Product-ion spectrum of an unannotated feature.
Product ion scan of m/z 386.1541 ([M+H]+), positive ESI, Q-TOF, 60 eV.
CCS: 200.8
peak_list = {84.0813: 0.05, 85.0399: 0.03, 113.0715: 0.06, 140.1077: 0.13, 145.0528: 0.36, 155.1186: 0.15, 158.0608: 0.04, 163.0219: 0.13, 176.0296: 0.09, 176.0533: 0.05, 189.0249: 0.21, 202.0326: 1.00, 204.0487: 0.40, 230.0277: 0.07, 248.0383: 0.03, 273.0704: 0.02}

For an [M+H]+ ion, the uncharged species has mass 386.1541 - 1.0073 = 385.1468 Da.
The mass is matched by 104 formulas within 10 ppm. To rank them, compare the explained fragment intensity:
C20H23N3O3S +2.1 ppm, 100%
C12H19N9O6 +2.6 ppm, 100%
C17H24FN3O4S -0.9 ppm, 97%
C13H23N9OS2 +0.3 ppm, 96%
C10H21F2N9O3S +3.1 ppm, 94%
On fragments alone C20H23N3O3S and C12H19N9O6 are a draw. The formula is C20H23N3O3S (+2.1 ppm, RDBE 11).
Can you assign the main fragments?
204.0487 C11H10NOS+, loss of C9H14N2O2
202.0326 C11H8NOS+, loss of C9H16N2O2
189.0249 C10H7NOS+, loss of C10H17N2O2
155.1186 C8H15N2O+, loss of C12H9NO2S
140.1077 C8H14NO+, loss of C12H10N2O2S
Bond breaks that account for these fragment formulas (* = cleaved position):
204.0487 *c1cnc(-c2ccc3c(c2)CCO3)s1
202.0326 *c1cnc(-c2ccc3c(c2)CCO3)s1
155.1186 *N1CCN(CC)C(=O)C1(C)C
140.1077 *CCN(CC)C(=O)C(*)(C)C
Compound: 4-[2-(2,3-dihydro-1-benzofuran-5-yl)-1,3-thiazole-5-carbonyl]-1-ethyl-3,3-dimethylpiperazin-2-one. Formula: C20H23N3O3S. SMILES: c1nc(-c2ccc3c(c2)CCO3)sc1C(=O)N1CCN(CC)C(=O)C1(C)C.
